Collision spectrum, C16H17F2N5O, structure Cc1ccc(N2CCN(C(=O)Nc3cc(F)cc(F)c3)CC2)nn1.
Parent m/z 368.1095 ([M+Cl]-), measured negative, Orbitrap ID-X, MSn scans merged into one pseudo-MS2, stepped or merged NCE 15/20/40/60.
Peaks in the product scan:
# m/z;norm. int.;annotation
332.1327;100;C16H16F2N5O-
108.0566;100;C5H6N3-
177.1144;66;C9H13N4-
128.0316;21;C6H4F2N-
154.0107;11;C7H2F2NO-
368.1096;4;
